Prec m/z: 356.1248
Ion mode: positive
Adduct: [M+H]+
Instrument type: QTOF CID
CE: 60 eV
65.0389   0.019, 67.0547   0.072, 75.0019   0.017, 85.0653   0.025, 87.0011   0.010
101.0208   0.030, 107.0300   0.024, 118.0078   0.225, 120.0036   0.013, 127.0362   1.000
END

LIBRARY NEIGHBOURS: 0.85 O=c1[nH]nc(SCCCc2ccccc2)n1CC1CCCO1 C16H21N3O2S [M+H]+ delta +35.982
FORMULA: C16H19F2N3O2S
SMILES: CCC(Sc1n[nH]c(=O)n1CC1CCCO1)c1ccc(F)cc1F
NAME: 3-{[1-(2,4-difluorophenyl)propyl]sulfanyl}-4-[(oxolan-2-yl)methyl]-4,5-dihydro-1H-1,2,4-triazol-5-one
